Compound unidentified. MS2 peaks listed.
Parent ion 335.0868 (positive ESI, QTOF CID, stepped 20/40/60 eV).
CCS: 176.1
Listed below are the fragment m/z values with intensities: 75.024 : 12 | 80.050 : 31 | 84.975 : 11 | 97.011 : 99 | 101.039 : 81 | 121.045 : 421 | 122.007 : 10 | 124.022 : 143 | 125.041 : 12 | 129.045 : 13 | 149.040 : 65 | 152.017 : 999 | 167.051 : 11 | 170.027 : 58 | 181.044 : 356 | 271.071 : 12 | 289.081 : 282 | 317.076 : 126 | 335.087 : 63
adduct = [M+H]+
neutral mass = 334.0787
precursor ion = C16H16FN2O3S+
fragments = 317.076 C16H14FN2O2S+, 289.081 C15H14FN2OS+, 181.044 C8H9N2OS+, 152.017 C7H6NOS+, 149.040 C9H6FO+, 121.045 C8H6F+
neutral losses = H2O (water) to 317.076, CH2O2 (formic acid (or H2O + CO)) to 289.081
formula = C16H15FN2O3S
rdbe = 10
groups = carboxylic acid, amide, benzene ring, thiazole, aryl fluoride
smiles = O=C(NCC(C(=O)O)c1ccc(F)cc1)c1csc(C2CC2)n1
